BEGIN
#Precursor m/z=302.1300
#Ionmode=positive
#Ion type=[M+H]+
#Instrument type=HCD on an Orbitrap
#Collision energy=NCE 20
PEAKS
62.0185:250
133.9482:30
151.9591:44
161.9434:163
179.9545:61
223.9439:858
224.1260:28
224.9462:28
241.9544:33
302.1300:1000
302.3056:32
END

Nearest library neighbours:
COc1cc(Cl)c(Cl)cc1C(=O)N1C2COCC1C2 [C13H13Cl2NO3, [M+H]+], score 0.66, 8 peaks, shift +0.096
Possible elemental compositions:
C7H18F2N7O2P (-0.1 ppm), C16H16FN3O2 (+0.2 ppm), C17H20NO2P (-1.5 ppm), C8H20FN5O4S (+2.4 ppm), C13H17F2N3O3 (-3.6 ppm); 16 CHNOPSFCl formulas within 5 ppm
MolecularFormula:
C16H16FN3O2
